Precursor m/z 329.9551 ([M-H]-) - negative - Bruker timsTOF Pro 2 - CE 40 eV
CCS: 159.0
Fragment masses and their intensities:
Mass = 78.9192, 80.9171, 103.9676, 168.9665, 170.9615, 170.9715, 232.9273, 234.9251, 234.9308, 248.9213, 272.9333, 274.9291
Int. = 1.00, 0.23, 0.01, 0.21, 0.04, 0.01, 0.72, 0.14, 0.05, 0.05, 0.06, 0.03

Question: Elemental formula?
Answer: C10H10BrN3O3S
Question: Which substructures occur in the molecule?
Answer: sulfonamide, benzene ring, aryl bromide
Question: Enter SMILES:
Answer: Cc1ccc(Br)cc1S(=O)(=O)Nc1nonc1C
